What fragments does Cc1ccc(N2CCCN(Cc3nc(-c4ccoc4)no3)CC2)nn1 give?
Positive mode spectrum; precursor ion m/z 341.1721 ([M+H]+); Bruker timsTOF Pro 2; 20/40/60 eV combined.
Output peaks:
341.173 100
150.103 81
162.103 73
205.146 41
122.072 35
136.088 11
176.119 10
148.088 9
160.088 6
110.072 5
93.045 4
95.061 4
121.040 4
134.073 3
109.077 3
96.081 2
CCS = 175.0
